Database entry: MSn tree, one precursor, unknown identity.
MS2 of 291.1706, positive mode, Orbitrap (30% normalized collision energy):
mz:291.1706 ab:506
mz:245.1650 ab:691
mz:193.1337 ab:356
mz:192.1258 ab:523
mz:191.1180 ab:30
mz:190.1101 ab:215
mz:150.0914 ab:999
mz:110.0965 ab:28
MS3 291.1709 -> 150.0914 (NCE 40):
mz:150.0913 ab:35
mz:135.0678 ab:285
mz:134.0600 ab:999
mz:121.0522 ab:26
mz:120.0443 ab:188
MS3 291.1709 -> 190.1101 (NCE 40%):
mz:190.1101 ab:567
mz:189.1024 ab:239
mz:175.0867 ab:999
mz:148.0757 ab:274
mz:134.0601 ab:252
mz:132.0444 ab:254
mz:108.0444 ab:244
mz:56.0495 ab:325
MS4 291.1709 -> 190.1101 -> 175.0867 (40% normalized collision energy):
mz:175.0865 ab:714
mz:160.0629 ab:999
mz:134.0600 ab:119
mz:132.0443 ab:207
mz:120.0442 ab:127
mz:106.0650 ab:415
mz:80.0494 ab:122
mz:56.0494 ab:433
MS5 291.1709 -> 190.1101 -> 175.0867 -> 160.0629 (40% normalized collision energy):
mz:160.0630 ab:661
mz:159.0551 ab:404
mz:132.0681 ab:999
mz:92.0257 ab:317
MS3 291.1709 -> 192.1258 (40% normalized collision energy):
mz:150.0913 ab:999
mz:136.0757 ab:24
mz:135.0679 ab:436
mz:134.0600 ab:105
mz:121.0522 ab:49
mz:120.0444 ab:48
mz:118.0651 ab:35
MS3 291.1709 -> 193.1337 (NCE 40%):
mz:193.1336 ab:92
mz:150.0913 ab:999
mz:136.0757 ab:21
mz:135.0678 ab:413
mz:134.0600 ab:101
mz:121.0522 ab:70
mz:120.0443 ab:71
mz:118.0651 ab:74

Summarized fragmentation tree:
C16H23N2O3+ -(C7H11NO2)-> C9H12NO+
C16H23N2O3+ -(C5H9O2)-> C11H14N2O+ -(CH3)-> C10H11N2O+ -(CH3)-> C9H8N2O+
C16H23N2O3+ -(C5H7O2)-> C11H16N2O+
C16H23N2O3+ -(C5H6O2)-> C11H17N2O+
- Anyone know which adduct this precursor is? [M+H]+
- Give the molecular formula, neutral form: C16H22N2O3
- SMILES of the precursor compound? COc1ccccc1N1CCN(C(C(=O)O)C2CC2)CC1
